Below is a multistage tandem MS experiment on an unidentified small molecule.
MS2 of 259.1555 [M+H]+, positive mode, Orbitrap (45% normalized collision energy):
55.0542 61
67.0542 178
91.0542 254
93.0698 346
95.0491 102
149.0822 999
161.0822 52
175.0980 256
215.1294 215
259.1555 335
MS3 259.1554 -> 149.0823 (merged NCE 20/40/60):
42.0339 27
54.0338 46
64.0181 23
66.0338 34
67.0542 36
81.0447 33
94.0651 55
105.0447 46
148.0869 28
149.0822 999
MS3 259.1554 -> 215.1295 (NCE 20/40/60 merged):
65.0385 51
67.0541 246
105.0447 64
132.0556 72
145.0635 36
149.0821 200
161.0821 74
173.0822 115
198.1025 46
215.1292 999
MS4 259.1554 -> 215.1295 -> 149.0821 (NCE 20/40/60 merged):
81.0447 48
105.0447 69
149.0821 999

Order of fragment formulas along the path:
C14H19N4O+ -(C7H10O)-> C7H9N4+
C14H19N4O+ -(C2H4O)-> C12H15N4+ -(C5H6)-> C7H9N4+
FORMULA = C14H18N4O
SMILES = Cc1nnc(N2C3CCC2CC(O)C3)c(C#N)c1C
